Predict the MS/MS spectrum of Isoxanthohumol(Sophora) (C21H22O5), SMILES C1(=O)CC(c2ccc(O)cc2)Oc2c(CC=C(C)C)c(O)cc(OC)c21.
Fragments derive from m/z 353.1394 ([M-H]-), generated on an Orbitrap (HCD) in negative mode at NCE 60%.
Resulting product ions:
strong (>30%): 119.050 [C8H7O-]
medium (5-30%): 133.065 [C9H9O-] 175.003 65.003
weak (<5%): 165.091 [C10H13O2-] 157.065 [C11H9O-] 163.003 [C8H3O4-] 97.029 189.091 [C12H13O2-] 149.995
